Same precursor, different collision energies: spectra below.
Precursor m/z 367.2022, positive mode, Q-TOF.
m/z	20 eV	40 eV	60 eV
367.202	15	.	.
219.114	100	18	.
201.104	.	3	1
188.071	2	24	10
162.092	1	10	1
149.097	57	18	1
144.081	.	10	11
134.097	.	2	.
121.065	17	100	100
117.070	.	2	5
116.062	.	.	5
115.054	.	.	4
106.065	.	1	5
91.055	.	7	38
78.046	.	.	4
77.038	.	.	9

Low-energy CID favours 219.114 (C12H15N2O2+), whereas high-energy CID favours 121.065 (C8H9O+).
What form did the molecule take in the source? [M+H]+
Elemental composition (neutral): C22H26N2O3
Annotation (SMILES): CCC(c1cccc(OC)c1)N(C)C(=O)c1ccc2c(c1)CCCC(=O)N2
